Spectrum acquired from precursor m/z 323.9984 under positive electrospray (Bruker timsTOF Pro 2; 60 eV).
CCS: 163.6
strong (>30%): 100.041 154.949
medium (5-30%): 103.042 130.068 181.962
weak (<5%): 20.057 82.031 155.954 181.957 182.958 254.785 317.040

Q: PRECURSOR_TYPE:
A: [M+H]+
Q: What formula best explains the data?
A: C12H10BrN3O3
Q: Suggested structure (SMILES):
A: O=C1OCCN1Cc1nc(-c2cccc(Br)c2)no1
